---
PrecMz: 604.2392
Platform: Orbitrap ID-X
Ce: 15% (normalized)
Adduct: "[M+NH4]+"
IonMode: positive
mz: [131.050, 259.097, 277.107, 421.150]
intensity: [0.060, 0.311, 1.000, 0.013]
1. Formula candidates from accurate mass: C30H34O12 (+0.6 ppm), C26H37Cl2FN6O2S (-1.0 ppm), C28H40Cl2F4O2S (-1.4 ppm), C30H33F2N2O6P (+1.6 ppm), C32H34N4O3S2 (-3.2 ppm); 351 CHNOPSFCl formulas within 5 ppm
2. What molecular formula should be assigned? C30H34O12
3. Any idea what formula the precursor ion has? C30H38NO12+
4. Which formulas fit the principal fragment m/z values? 277.107 C15H17O5+, 259.097 C15H15O4+, 131.050 C9H7O+
5. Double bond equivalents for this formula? 14
6. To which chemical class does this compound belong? Cinnamic acids and derivatives / Cinnamic acid esters
7. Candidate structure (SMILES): CC1OC(OCC2OC(OC(=O)C=Cc3ccccc3)C(O)C(O)C2O)C(OC(=O)C=Cc2ccccc2)C(O)C1O
